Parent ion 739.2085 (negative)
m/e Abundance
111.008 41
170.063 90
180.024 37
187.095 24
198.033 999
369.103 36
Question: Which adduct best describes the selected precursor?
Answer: [2M-H]-
Question: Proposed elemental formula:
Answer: C20H19ClN2O3
Question: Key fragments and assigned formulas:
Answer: 198.033 C9H9ClNO2-; 180.024 C9H7ClNO-; 170.063 C11H8NO-
Question: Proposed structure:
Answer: OC(=O)CN(Cc1ccc(Cl)cc1)C(=O)Cc1c[nH]c2cccc(C)c12
Question: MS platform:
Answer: Bruker timsTOF Pro 2
Question: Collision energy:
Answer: 60 eV
Question: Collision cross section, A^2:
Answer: 264.6
